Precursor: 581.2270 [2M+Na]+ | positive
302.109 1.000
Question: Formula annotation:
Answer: C11H16F3N3O2
Question: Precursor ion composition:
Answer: C22H32F6N6NaO4+
Question: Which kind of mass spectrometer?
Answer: Bruker timsTOF Pro 2
Question: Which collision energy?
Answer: stepped 20/40/60 eV
Question: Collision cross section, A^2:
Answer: 219.2
